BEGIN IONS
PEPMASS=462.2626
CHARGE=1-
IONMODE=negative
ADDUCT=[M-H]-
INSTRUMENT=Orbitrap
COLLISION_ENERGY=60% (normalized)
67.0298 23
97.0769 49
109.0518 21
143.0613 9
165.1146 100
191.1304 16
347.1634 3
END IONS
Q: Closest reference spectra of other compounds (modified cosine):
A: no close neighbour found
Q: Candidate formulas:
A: C25H33N7O2 (+0.7 ppm), C24H37F4NO3 (-2.3 ppm), C24H38ClN5O2 (-3.3 ppm), C21H38F5NO4 (-4.8 ppm); 47 CHNOPSFCl formulas within 5 ppm
Q: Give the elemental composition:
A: C25H33N7O2
Q: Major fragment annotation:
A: 191.1304 C10H15N4-; 165.1146 C8H13N4-; 67.0298 C3H3N2-
Q: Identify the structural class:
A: Organoheterocyclic compounds > Azoles > Imidazoles
Q: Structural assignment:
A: c1(NC2CCC(O)CC2)nc(NCCCC)ncc1C(=O)NCc1ccc(-n2ccnc2)cc1
